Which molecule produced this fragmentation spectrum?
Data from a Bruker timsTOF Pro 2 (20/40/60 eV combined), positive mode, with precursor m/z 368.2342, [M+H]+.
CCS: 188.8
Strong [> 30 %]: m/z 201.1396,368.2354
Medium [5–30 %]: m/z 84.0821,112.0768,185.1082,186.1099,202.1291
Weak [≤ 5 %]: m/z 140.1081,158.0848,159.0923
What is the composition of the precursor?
C22H30N3O2+
Fragment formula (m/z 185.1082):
C12H13N2+
Assign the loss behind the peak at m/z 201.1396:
C9H13NO2
What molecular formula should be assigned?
C22H29N3O2
DBE:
10
Structural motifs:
amide; benzene ring; pyridine; piperidine
So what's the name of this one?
N-[2-methyl-3-(propan-2-yl)quinolin-4-yl]-1-propanoylpiperidine-3-carboxamide
Any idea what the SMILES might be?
CCC(=O)N1CCCC(C(=O)Nc2c(C(C)C)c(C)nc3ccccc23)C1
